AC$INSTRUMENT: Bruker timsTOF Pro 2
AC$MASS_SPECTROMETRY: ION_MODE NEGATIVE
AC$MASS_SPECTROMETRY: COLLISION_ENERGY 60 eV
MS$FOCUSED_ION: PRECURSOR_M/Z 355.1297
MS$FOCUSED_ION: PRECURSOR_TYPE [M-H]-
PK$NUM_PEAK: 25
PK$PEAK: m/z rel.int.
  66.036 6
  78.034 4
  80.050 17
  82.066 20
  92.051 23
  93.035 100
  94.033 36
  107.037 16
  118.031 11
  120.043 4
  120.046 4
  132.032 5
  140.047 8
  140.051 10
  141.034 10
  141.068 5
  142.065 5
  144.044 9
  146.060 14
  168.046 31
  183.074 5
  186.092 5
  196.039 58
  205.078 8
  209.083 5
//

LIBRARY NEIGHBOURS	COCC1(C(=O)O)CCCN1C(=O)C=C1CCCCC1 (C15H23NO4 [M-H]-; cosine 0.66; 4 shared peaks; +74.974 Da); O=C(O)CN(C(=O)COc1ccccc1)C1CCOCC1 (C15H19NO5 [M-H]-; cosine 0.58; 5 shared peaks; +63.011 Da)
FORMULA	C19H20N2O5
FRAGMENTS	196.039 C12H6NO2-; 168.046 C11H6NO-; 93.035 C6H5O-; 92.051 C6H6N-; 82.066 C5H8N-
GROUPS	carboxylic acid; amide; methoxy; benzene ring; pyridine; pyrrolidine
SMILES	C(OC)C1(C(=O)O)CCCN1C(=O)c1ncccc1Oc1ccccc1
